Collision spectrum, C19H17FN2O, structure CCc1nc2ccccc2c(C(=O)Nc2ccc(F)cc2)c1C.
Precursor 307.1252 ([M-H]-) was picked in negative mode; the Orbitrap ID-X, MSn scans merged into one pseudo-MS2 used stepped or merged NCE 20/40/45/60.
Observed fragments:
# m/z;RA
41.9983;3
110.0411;16
136.0203;8
166.0662;2
170.0971;100
307.1242;65
